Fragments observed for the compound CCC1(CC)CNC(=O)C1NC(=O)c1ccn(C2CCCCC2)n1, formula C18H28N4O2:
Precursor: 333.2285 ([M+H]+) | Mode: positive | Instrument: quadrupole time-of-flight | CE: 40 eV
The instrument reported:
low abundance: 94.040 / 251.152 / 112.112 / 233.141 / 83.086 / 95.086 / 123.081 / 122.097. less abundant: 100.112 / 112.051 / 157.134 / 194.130 / 177.103. abundant: 140.108 / 95.024 / 97.102.
CCS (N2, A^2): 185.1
